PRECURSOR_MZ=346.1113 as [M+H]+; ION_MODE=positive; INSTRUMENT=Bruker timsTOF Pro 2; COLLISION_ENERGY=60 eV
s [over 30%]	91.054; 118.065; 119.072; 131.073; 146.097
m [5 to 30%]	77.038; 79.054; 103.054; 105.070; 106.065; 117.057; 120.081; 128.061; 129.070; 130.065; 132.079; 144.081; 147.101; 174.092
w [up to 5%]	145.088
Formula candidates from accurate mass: C18H19NO4S (+1.6 ppm), C15H20FNO5S (-1.7 ppm), C11H16F5N5S (-1.8 ppm), C10H23N3O6S2 (+3.5 ppm), C7H16F5N5O5 (-9.1 ppm); 76 CHNOPSFCl formulas within 10 ppm. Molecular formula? C18H19NO4S. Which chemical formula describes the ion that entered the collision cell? C18H20NO4S+. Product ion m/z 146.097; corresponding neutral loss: C8H8O4S. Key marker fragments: 91.054 = benzyl/tropylium, 77.038 = phenyl. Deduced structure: CC(Oc1ccc(S(C)(=O)=O)cc1)C(=O)N1CCc2ccccc21. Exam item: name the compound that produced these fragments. 1-(2,3-dihydro-1H-indol-1-yl)-2-(4-methanesulfonylphenoxy)propan-1-one.
